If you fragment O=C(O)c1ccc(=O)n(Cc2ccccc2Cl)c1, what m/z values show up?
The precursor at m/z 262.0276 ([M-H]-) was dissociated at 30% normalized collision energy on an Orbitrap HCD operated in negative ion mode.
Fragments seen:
# Mass|int|assignment
41.998|0.13|CNO-
154.066|0.17|C11H8N-
175.031|0.06|
182.061|1.00|C12H8NO-
216.021|0.05|C12H7ClNO-
218.038|0.67|C12H9ClNO-
262.028|0.10|C13H9ClNO3-
